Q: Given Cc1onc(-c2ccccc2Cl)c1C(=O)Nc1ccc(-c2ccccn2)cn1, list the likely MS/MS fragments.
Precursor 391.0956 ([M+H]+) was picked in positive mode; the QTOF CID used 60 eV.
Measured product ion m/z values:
strong (>30%): 150.011 155.061 172.087 178.006
medium (5-30%): 111.000 123.000
Ion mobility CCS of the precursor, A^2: 191.2
